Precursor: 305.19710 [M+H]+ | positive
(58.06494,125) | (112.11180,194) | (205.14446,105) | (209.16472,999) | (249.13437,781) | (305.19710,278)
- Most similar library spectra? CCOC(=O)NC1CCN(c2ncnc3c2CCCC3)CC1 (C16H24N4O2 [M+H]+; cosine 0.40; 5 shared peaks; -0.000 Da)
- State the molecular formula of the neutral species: C16H24N4O2
- Precursor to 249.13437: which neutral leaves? C4H8
- Proposed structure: CN1CC(CN2CCCC(COc3ncccn3)C2)CC1=O
- Instrument: Orbitrap ID-X
- Collision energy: 20% (normalized)
